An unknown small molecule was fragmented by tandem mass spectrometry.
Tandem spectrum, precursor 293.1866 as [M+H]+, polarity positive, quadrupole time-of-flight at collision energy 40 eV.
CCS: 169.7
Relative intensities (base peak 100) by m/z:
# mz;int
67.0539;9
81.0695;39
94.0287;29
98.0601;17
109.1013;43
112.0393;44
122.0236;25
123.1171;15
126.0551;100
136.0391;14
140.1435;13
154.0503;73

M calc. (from [M+H]+): 293.1866 - 1.0073 = 292.1793 Da
10 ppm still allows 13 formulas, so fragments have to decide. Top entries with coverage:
C9H24N8OS -0.2 ppm, 53%
C16H24N2O3 +2.2 ppm, 100%
C11H25ClN6O +5.1 ppm, 93%
C10H25N6O2P +5.7 ppm, 66%
C9H21FN8O2 +7.4 ppm, 66%
Fragments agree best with C16H24N2O3, which has 6 rings plus double bonds and a +2.2 ppm error.
Formulas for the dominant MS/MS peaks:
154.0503 C7H8NO3+, loss of C9H17N
126.0551 C6H8NO2+, loss of C10H17NO
112.0393 C5H6NO2+, loss of C11H19NO
109.1013 C8H13+, loss of C8H12N2O3
81.0695 C6H9+, loss of C10H16N2O3
Cleavage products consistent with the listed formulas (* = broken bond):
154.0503 *C(=O)CCc1cc(OC)no1
126.0551 *CCc1cc(OC)no1
112.0393 *Cc1cc(OC)no1
109.1013 *C1CCCC1C(*)(C)C
Pretty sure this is rac-1-[(3aR,6aR)-3,3-dimethyl-octahydrocyclopenta[b]pyrrol-1-yl]-3-(3-methoxy-1,2-oxazol-5-yl)propan-1-one, C16H24N2O3, SMILES COc1cc(CCC(=O)N2CC(C)(C)C3CCCC32)on1.
